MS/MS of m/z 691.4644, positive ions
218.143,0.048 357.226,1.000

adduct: [2M+Na]+
neutral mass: 334.2369
formula: C18H30N4O2
precursor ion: C36H60N8NaO4+
fragments: 357.226 C18H30N4NaO2+
instrument: Bruker timsTOF Pro 2
collision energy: 40 eV
ccs: 259.1
